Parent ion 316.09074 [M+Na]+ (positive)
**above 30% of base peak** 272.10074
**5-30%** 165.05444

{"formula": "C13H15N3O5", "fragments": "272.10074 C12H15N3NaO3+", "np_class": "Alkaloids / Anthranilic acid alkaloids / Anthranillic acid derivatives", "groups": "carboxylic acid; amide; benzene ring", "name": "3-[[1-(2-carbamoylanilino)-1-oxopropan-2-yl]amino]-3-oxopropanoic acid", "smiles": "CC(NC(=O)CC(=O)O)C(=O)Nc1ccccc1C(N)=O", "instrument": "Orbitrap ID-X", "collision_energy": "NCE 30"}
